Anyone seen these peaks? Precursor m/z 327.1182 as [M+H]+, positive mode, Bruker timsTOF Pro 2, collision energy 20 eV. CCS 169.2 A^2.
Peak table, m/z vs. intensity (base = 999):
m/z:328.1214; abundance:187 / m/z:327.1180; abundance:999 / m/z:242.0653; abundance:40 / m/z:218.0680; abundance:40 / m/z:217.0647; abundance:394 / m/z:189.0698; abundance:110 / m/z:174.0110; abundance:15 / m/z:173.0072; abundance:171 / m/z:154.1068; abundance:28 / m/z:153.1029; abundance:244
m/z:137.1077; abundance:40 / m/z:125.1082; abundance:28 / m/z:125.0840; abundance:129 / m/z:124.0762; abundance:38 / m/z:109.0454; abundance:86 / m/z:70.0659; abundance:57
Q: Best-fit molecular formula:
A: C15H19FN2O3S
Q: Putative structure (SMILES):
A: C=CCN1CCC(N(C)S(=O)(=O)c2ccc(F)cc2C)C1=O
